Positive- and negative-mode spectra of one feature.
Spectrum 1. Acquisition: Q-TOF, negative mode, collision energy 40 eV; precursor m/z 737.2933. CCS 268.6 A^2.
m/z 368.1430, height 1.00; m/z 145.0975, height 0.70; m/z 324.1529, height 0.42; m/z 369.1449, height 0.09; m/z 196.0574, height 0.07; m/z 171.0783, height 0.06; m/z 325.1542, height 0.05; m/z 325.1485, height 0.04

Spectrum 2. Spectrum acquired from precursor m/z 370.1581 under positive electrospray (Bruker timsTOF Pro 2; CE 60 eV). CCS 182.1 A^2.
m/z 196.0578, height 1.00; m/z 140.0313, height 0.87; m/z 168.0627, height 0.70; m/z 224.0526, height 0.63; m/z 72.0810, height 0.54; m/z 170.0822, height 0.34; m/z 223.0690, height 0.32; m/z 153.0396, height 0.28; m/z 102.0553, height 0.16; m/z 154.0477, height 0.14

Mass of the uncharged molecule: 369.1503 from 737.2933 as [2M-H]-; 369.1508 from 370.1581 as [M+H]+.
Formula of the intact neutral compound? C17H21F2N3O4
Peak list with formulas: from the [M+H]+ precursor, 224.0526 C11H8F2NO2+; 196.0578 C10H8F2NO+; 168.0627 C9H8F2N+; 140.0313 C7H4F2N+; 72.0810 C4H10N+
Which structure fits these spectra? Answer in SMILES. CN(C)CCN(CC(=O)O)C(=O)C1CCN(c2ccc(F)c(F)c2)C1=O
